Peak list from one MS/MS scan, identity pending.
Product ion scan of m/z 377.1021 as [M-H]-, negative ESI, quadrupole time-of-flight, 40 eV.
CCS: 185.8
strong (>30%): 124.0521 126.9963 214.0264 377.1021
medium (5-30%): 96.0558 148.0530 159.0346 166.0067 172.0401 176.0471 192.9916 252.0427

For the [M-H]- case the neutral comes to 377.1021 + 1.0073 = 378.1094 Da.
Of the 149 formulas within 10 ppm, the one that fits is C17H19ClN4O4 (-0.3 ppm, RDBE 10).
Sub-formulas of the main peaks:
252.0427 C12H11ClNO3-, loss of C5H7N3O
172.0401 C10H6NO2-, loss of C7H12ClN3O2
126.9963 C6H4ClO-, loss of C11H14N4O3
124.0521 C5H6N3O-, loss of C12H12ClNO3
96.0558 C4H6N3-, loss of C13H12ClNO4
Structural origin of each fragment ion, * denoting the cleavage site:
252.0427 *CC1CN(C(=O)c2cc(O)ccc2Cl)CCO1
126.9963 *c1cc(O)ccc1Cl
124.0521 *Nc1nccn(C)c1=O
With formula C17H19ClN4O4, the structure that explains the spectrum is Cn1ccnc(NCC2CN(C(=O)c3cc(O)ccc3Cl)CCO2)c1=O.
